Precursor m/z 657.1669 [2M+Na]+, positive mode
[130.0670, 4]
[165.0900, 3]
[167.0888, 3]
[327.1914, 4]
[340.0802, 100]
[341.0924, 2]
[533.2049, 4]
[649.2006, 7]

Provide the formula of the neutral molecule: C16H15NO6
Elemental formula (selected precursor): C32H30N2NaO12+
Which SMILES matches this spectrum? Cc1oc(CNC(=O)C2COc3ccccc3O2)cc1C(=O)O
Title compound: 5-{[(2,3-dihydro-1,4-benzodioxin-2-yl)formamido]methyl}-2-methylfuran-3-carboxylic acid
Instrument: Bruker timsTOF Pro 2
Collision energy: 20/40/60 eV combined
CCS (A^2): 241.7
